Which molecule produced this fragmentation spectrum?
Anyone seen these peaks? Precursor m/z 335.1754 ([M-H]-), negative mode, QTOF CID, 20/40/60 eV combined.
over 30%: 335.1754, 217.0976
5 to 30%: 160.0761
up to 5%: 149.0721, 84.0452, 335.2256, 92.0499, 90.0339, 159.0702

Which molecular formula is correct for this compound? C21H24N2O2
Contained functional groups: amide, benzene ring
Canonical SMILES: c1ccc(C)c(CN(C)C(=O)c2cccc(NC(=O)C3CC3)c2)c1C
